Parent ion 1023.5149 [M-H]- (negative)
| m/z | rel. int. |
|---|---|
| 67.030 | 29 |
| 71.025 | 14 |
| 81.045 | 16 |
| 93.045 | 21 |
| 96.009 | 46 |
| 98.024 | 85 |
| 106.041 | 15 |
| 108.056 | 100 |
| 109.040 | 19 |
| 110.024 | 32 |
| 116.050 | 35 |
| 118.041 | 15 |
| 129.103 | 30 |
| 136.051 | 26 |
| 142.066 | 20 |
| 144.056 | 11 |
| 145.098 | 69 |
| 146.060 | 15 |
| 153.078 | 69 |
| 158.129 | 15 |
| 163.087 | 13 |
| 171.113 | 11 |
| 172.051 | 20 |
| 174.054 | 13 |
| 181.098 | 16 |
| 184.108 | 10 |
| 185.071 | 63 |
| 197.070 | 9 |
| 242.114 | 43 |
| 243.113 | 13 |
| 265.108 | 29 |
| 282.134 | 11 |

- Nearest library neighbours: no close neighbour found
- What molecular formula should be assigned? C50H68N14O10
- Assigned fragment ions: 171.113 C8H15N2O2-; 116.050 C8H6N-; 81.045 C4H5N2-; 67.030 C3H3N2-
- RDB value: 24
- How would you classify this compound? Carboxylic acids and derivatives / Amino acids, peptides, and analogues
- Report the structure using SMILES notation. c1ccc(CC2NC(=O)C(Cc3cnc[nH]3)NC(=O)C(NC(=O)C(CCCC)NC(C)=O)CC(=O)NCCCCC(C(=O)O)NC(=O)C(Cc3c[nH]c4ccccc34)NC(=O)C(CCCN=C(N)N)NC2=O)cc1
- Which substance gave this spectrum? Bremelanotide
- MS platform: Orbitrap ID-X
- Energy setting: 60% (normalized)
